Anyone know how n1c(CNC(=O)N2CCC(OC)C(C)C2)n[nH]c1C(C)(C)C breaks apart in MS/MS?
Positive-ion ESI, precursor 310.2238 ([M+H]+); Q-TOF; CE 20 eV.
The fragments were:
strong (>30%): 130.123 [C7H16NO+] 181.109 [C8H13N4O+] 310.224 [C15H28N5O2+]
medium (5-30%): 138.103 [C7H12N3+] 156.103 [C8H14NO2+]
weak (<5%): 98.097 [C6H12N+]
CCS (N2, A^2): 180.9
